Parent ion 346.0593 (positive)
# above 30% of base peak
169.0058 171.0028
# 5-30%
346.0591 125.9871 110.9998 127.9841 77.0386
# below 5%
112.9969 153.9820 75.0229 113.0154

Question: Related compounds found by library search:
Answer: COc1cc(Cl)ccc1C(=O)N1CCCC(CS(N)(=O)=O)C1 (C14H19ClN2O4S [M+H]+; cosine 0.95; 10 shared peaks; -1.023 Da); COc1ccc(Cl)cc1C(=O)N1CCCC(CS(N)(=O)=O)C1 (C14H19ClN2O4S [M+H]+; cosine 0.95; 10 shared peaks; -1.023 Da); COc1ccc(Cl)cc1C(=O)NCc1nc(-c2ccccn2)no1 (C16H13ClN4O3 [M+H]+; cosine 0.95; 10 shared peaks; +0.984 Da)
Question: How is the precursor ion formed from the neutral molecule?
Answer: [M+H]+
Question: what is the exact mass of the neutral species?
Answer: 345.0516
Question: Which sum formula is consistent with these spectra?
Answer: C16H12ClN3O4
Question: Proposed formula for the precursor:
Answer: C16H13ClN3O4+
Question: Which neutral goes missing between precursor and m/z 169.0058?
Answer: C8H7N3O2
Question: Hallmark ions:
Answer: 77.0386 = phenyl
Question: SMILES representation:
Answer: c1(C(=O)Nc2cccc(-c3noc(=O)[nH]3)c2)ccc(Cl)cc1OC
Question: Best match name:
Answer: 4-chloro-2-methoxy-N-[3-(5-oxo-4,5-dihydro-1,2,4-oxadiazol-3-yl)phenyl]benzamide
Question: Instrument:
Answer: Bruker timsTOF Pro 2
Question: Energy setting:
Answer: 20/40/60 eV combined
Question: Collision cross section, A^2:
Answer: 185.9
